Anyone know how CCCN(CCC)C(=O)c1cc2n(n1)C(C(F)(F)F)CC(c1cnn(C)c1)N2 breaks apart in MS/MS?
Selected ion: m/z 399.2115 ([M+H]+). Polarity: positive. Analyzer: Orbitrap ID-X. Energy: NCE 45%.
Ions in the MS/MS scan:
316.102  100, 189.063  53, 169.057  9, 220.082  8, 221.070  6
